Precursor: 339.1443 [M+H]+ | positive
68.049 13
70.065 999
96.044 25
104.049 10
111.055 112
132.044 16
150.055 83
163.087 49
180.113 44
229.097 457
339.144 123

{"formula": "C18H18N4O3", "precursor_ion": "C18H19N4O3+", "fragments": "229.097 C13H13N2O2+; 111.055 C5H7N2O+; 70.065 C4H8N+", "diagnostic_ions": "70.065 = pyrrolinium (proline/pyrrolidine immonium)", "smiles": "c12ccccc1c(CC(=O)N1CCC(Oc3ccc(C)nn3)C1)no2", "instrument": "Orbitrap ID-X", "collision_energy": "merged NCE 20/30/60"}
